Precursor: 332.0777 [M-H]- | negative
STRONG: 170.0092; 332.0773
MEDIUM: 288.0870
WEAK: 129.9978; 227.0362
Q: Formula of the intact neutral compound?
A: C14H17F2NO4S
Q: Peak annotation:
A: 288.0870 C13H16F2NO2S-, 170.0092 C4H6F2NO2S-
Q: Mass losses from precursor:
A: CO2 (carbon dioxide) to 288.0870
Q: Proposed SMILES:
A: c1(C(C)C)ccc(C(=O)O)cc1S(=O)(=O)N1CC(F)C(F)C1
Q: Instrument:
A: Bruker timsTOF Pro 2
Q: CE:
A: 20 eV
Q: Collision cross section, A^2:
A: 177.8
